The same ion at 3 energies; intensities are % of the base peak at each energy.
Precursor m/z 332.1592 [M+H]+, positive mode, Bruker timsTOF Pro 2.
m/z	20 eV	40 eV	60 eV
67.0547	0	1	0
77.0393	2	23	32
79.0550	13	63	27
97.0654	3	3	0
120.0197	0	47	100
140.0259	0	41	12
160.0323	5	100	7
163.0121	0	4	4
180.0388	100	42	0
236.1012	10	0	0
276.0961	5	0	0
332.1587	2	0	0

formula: C15H20F3N3O2
smiles: CC(C)(C)n1ncc(C(=O)NC2C=CC(CO)C2)c1C(F)(F)F
name: 1-tert-butyl-N-[(1S,4R)-4-(hydroxymethyl)cyclopent-2-en-1-yl]-5-(trifluoromethyl)-1H-pyrazole-4-carboxamide
